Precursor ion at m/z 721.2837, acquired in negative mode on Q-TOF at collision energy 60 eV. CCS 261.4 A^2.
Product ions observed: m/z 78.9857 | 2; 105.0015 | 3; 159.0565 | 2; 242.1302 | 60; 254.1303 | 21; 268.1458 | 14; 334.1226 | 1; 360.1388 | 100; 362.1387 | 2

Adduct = [2M-H]-
Neutral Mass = 361.1460
Formula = C18H23N3O3S
Smiles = O=C(c1cc2ccccc2[nH]1)N1CCC(N2CCS(=O)(=O)CC2)CC1
